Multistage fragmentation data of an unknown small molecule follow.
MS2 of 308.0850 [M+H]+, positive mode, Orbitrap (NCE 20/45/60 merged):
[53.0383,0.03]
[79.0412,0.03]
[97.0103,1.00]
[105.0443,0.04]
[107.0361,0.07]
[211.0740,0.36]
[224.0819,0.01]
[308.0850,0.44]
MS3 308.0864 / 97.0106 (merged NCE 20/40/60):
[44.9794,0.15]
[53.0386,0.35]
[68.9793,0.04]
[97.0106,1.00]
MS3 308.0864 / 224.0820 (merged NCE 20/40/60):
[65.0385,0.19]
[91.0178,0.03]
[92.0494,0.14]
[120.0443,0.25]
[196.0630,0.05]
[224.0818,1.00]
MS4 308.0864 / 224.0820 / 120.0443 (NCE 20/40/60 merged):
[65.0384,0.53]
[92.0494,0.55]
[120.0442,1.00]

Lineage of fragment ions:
C17H14N3OS+, minus C12H9N3O gives C5H5S+
C17H14N3OS+, minus C4H4S gives C13H10N3O+, minus C6H4N2 gives C7H6NO+
1. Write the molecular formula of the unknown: C17H13N3OS
2. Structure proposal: c1cncc(-c2nc3cc(NCc4cccs4)ccc3o2)c1
3. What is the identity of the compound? 2-(pyridin-3-yl)-N-(thiophen-2-ylmethyl)-1,3-benzoxazol-5-amine
